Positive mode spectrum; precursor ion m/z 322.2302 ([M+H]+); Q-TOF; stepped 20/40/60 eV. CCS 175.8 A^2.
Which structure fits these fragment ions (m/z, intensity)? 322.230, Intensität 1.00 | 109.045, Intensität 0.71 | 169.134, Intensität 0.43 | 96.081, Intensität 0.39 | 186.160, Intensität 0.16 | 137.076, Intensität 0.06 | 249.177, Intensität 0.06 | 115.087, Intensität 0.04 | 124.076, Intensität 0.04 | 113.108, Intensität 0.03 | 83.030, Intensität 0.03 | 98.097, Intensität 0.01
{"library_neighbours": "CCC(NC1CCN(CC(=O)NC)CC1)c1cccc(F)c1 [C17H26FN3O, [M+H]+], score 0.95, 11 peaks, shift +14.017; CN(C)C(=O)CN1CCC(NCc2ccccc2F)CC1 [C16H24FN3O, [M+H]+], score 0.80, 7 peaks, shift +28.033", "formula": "C18H28FN3O", "fragments": "249.177 C15H22FN2+; 186.160 C9H20N3O+; 169.134 C9H17N2O+; 137.076 C9H10F+; 124.076 C7H10NO+; 115.087 C5H11N2O+; 109.045 C7H6F+; 96.081 C6H10N+", "diagnostic_ions": "109.045 = fluorobenzyl", "smiles": "CCC(NC1CCN(CC(=O)N(C)C)CC1)c1ccccc1F", "name": "2-(4-{[1-(2-fluorophenyl)propyl]amino}piperidin-1-yl)-N,N-dimethylacetamide"}
